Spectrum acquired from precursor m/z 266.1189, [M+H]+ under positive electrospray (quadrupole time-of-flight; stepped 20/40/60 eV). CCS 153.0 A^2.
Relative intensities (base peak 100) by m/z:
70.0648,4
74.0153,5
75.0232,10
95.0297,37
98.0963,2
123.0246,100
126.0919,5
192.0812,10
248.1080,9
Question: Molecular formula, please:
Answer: C14H16FNO3
Question: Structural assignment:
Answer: CC(CN(C(=O)c1ccccc1F)C1CC1)C(=O)O
Question: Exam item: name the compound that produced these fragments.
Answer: 3-[N-cyclopropyl-1-(2-fluorophenyl)formamido]-2-methylpropanoic acid
